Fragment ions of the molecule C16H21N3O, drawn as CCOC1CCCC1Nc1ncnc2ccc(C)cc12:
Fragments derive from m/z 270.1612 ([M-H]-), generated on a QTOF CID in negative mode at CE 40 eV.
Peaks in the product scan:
116.0511 : 33, 131.0619 : 250 C8H7N2-, 156.0570 : 467 C9H6N3-
158.0725 : 1000 C9H8N3-, 195.0793 : 26, 222.1029 : 33 C14H12N3-
224.1194 : 312 C14H14N3-
